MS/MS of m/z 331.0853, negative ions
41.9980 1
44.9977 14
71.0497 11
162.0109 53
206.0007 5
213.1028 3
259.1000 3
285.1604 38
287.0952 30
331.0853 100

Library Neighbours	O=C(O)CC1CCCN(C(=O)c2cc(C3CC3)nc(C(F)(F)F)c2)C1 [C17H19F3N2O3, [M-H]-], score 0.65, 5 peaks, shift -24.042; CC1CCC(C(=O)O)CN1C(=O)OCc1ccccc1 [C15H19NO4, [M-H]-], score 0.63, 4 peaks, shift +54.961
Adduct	[M-H]-
Neutral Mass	332.0928
Candidate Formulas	C17H17ClN2O3 (-0.6 ppm), C8H19ClFN6O3P (-0.9 ppm), C10H16F4N4O2S (-1.3 ppm), C14H18ClFN2O4 (-4.0 ppm); 37 CHNOPSFCl formulas within 5 ppm
Formula	C17H17ClN2O3
Groups	carboxylic acid, amide, benzene ring, pyridine, piperidine, aryl chloride
Smiles	CC1(C(=O)O)CCCN(C(=O)c2ccc(Cl)c3cccnc23)C1
Instrument	Orbitrap ID-X
Collision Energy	NCE 20/30/60 merged
